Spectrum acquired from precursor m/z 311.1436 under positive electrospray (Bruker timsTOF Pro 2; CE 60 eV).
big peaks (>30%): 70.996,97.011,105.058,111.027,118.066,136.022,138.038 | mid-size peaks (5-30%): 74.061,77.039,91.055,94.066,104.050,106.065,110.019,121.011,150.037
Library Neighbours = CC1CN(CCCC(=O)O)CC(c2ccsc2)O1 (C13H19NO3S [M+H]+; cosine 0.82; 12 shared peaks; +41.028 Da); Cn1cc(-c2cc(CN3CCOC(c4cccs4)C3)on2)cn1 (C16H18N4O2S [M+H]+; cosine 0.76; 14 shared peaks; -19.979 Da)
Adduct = [M+H]+
Formula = C15H22N2O3S
Smiles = O=C(CN1CCOC(c2cccs2)C1)NCC1CCCO1
Name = N-[(oxolan-2-yl)methyl]-2-[2-(thiophen-2-yl)morpholin-4-yl]acetamide
